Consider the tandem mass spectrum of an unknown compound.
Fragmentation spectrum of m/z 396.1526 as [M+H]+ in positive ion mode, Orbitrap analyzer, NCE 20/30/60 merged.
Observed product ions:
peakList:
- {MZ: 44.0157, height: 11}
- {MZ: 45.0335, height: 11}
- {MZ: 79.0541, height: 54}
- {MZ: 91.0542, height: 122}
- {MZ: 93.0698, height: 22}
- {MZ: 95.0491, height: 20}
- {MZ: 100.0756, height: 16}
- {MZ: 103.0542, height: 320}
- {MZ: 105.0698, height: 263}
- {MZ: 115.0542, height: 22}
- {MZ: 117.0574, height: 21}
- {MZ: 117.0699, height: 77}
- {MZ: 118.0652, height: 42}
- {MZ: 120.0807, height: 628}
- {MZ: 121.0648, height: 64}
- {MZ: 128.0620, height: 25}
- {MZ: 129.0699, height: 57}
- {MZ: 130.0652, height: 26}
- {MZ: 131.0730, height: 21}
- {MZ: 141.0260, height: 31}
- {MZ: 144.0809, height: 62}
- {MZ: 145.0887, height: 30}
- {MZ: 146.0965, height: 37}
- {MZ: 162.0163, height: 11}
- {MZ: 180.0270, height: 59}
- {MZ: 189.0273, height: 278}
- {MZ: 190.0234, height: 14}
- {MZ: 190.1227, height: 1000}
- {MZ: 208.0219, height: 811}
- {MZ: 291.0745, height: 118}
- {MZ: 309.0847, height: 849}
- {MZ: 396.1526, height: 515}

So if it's [M+H]+, the molecule itself is 396.1526 - 1.0073 = 395.1453 Da.
Of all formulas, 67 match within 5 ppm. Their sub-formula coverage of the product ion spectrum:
C17H17N9O3 -0.3 ppm, 99%
C19H20F3N3O3 -0.9 ppm, 100%
C14H21ClF3N7O +1.3 ppm, 99%
C16H21N5O7 +3.1 ppm, 97%
On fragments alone C19H20F3N3O3 and C17H17N9O3 are a draw. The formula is C19H20F3N3O3 (-0.9 ppm, RDBE 10).
Assign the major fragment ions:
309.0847 C15H12F3N2O2+, loss of morpholine (C4H9NO)
190.1227 C12H16NO+, loss of C7H5F3N2O2
189.0273 C7H4F3N2O+, loss of C12H17NO2
120.0807 C8H10N+, loss of C11H11F3N2O3
105.0698 C8H9+, loss of C11H12F3N3O3
103.0542 C8H7+, loss of C11H14F3N3O3
91.0542 C7H7+, loss of C12H14F3N3O3; benzyl/tropylium
Fragment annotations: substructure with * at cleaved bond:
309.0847 *CC(NC(=O)c1cc(C(F)(F)F)c[nH]c1=O)c1ccccc1
190.1227 *C(CN1CCOCC1)c1ccccc1
120.0807 *CC(N*)c1ccccc1
105.0698 *CC(*)c1ccccc1
So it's O=C(NC(CN1CCOCC1)c1ccccc1)c1cc(C(F)(F)F)c[nH]c1=O, which fits C19H20F3N3O3.
